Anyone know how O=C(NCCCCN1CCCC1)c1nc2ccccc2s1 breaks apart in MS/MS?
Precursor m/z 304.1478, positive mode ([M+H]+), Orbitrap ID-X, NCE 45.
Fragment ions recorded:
strong (>30%): 169.134 [C9H17N2O+] 136.022 [C7H6NS+]
medium (5-30%): 233.075 [C12H13N2OS+] 191.027 [C9H7N2OS+] 126.128 [C8H16N+] 98.060 [C5H8NO+] 55.054 [C4H7+]
weak (<5%): 304.149 [C16H22N3OS+] 162.001 [C8H4NOS+] 161.017 [C8H5N2S+] 72.081 [C4H10N+]
